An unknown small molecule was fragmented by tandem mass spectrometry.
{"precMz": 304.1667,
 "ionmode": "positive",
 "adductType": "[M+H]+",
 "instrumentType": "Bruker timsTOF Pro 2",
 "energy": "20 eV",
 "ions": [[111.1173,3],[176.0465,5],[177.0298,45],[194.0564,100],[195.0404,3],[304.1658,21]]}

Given [M+H]+, one obtains M = 304.1667 - 1.0073 = 303.1594 Da.
Searched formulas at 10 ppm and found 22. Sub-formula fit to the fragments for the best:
C9H21N9OS +1.5 ppm, 98%
C14H26NO4P -1.7 ppm, 98%
C16H21N3O3 +3.7 ppm, 98%
Result: C16H21N3O3 (+3.7 ppm, RDBE 8). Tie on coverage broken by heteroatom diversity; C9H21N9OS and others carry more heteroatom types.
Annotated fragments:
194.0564 C8H8N3O3+, loss of C8H14
177.0298 C8H5N2O3+, loss of C8H17N
176.0465 C8H6N3O2+, loss of C8H16O
Fragment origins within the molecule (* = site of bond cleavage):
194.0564 *NC(=O)c1c(C)oc2nc[nH]c(=O)c12
177.0298 *C(=O)c1c(C)oc2nc[nH]c(=O)c12
So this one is N-cyclooctyl-6-methyl-4-oxo-3H,4H-furo[2,3-d]pyrimidine-5-carboxamide, C16H21N3O3, with SMILES Cc1oc2nc[nH]c(=O)c2c1C(=O)NC1CCCCCCC1.
